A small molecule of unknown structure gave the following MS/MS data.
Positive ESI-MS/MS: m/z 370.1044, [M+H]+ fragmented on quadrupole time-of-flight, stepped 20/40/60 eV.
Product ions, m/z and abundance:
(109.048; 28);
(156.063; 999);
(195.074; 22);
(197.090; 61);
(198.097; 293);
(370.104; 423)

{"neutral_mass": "369.0959", "precursor_ion": "C16H18F2N3O3S+", "fragments": "197.090 C10H11F2N2+, 156.063 C8H8F2N+", "formula": "C16H17F2N3O3S", "groups": "methoxy, aniline nitrogen, sulfonamide, benzene ring, pyridine, piperazine, aryl fluoride", "smiles": "COc1ccc(S(=O)(=O)N2CCN(c3cc(F)ccc3F)CC2)cn1", "name": "1-(2,5-difluorophenyl)-4-[(6-methoxypyridin-3-yl)sulfonyl]piperazine"}
